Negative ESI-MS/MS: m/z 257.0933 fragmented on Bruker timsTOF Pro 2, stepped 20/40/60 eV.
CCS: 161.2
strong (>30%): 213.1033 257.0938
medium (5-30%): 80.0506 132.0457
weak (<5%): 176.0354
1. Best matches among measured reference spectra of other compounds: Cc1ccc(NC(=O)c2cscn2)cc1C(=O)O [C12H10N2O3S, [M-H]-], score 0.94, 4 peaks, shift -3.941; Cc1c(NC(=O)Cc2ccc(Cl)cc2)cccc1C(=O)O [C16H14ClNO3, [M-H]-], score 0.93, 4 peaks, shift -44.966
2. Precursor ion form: [M-H]-
3. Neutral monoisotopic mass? 258.1004
4. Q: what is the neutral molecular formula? C14H14N2O3
5. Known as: 2-methyl-4-(1-methyl-1H-pyrrole-2-amido)benzoic acid
6. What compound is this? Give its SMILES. Cc1cc(NC(=O)c2cccn2C)ccc1C(=O)O
